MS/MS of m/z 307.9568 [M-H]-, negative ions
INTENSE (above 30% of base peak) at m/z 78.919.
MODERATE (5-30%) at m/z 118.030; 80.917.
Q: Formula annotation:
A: C12H8BrNO4
Q: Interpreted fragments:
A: 118.030 C7H4NO-; 78.919 Br-
Q: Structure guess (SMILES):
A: O=C(O)c1ccc(NC(=O)c2coc(Br)c2)cc1
Q: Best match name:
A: 4-(5-bromofuran-3-amido)benzoic acid
Q: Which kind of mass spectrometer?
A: Bruker timsTOF Pro 2
Q: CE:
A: 40 eV
Q: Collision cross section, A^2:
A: 157.4
